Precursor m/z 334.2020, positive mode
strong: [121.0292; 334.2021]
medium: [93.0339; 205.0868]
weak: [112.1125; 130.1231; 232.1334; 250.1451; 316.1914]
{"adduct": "[M+H]+", "neutral_mass": "333.1940", "formula": "C19H27NO4", "neutral_losses": "H2O (water) to 316.1914", "groups": "amide; alcohol; benzene ring; piperidine", "smiles": "CC1(C)CN(C(=O)c2ccc(OC3CCOCC3)cc2)CCC1O", "instrument": "Bruker timsTOF Pro 2", "collision_energy": "20/40/60 eV combined", "ccs": "189.1"}
